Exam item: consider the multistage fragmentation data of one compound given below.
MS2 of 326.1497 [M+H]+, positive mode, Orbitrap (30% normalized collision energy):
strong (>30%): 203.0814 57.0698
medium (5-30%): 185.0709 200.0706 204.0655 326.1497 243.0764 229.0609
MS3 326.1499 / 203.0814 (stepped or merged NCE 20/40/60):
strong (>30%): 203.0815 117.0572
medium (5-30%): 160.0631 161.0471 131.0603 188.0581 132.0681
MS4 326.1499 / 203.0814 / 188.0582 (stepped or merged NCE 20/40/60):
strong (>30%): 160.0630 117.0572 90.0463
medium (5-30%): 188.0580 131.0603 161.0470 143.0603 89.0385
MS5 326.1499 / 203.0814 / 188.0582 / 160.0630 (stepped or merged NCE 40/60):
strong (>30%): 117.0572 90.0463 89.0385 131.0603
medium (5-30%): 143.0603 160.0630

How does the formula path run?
C18H20N3O3+, minus C7H9NO gives C11H11N2O2+, minus CH3 gives C10H8N2O2+, minus CO gives C9H8N2O+
What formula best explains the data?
C18H19N3O3
Enter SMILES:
COc1ccc2nccc(C(=O)Nc3cc(C(C)(C)C)no3)c2c1
